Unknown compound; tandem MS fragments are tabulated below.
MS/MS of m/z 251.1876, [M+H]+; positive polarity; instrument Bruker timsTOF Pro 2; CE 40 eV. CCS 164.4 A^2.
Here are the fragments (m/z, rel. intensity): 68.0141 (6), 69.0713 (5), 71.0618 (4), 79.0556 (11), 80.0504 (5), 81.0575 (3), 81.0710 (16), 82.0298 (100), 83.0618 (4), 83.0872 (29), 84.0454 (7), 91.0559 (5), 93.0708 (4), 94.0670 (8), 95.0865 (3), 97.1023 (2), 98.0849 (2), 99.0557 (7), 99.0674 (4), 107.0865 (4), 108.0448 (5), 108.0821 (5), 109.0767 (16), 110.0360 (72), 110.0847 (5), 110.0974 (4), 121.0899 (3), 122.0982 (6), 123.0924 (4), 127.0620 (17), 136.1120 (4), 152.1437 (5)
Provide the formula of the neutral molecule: C13H22N4O
Compound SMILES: CCCCC1CCCC1NC(=O)c1cn(C)nn1
